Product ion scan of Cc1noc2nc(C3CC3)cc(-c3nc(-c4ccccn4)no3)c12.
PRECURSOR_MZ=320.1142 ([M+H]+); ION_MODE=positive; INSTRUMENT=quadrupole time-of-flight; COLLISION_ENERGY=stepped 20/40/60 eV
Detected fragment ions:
s (30-100%):
320.1149 [C17H14N5O2+]
m (5-30%):
77.0389 / 78.0341 [C5H4N+] / 104.0496 / 106.0290 / 132.0447 / 173.0714 [C10H9N2O+] / 201.0664
w (0-5%):
105.0463 [C6H5N2+] / 121.0400 / 158.0492
Collision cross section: 182.0
